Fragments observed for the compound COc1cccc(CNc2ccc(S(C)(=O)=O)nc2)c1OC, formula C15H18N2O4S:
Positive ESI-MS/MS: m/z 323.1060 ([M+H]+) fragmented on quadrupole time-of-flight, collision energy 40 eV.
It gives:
91.055 (10), 121.065 (3), 123.081 (3), 135.044 (16), 136.052 (100), 151.076 (6), 173.038 (3), 211.087 (2)
CCS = 176.9
